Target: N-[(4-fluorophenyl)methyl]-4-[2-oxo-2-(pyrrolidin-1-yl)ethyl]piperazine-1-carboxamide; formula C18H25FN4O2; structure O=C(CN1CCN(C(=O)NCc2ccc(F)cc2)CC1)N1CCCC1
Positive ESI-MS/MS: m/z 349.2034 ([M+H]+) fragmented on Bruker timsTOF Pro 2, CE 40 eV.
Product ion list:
Dominant, >30% | 99.093 [C5H11N2+]
Intermediate, 5-30% | 109.046 [C7H6F+]; 125.072; 198.161 [C10H20N3O+]; 250.136 [C13H17FN3O+]
Minor, <5% | 70.067 [C4H8N+]; 84.069 [C4H8N2+]; 127.088 [C6H11N2O+]; 224.140 [C11H18N3O2+]
